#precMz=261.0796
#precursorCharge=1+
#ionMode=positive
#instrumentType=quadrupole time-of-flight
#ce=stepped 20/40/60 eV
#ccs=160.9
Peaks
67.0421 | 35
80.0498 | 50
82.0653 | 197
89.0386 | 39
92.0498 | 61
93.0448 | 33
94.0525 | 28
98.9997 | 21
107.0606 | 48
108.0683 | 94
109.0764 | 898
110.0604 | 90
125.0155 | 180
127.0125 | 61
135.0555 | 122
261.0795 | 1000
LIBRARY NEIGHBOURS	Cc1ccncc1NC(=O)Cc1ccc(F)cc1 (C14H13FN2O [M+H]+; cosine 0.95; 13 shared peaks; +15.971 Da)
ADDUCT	[M+H]+
CANDIDATE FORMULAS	C14H13ClN2O (+2.6 ppm), C9H19ClFO3P (-8.1 ppm), C7H10ClFN8 (+8.6 ppm); 30 CHNOPSFCl formulas within 10 ppm
FORMULA	C14H13ClN2O
DIAGNOSTIC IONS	125.0155 = chlorobenzyl
SMILES	c1ccc(NC(=O)Cc2ccc(Cl)cc2)c(C)n1
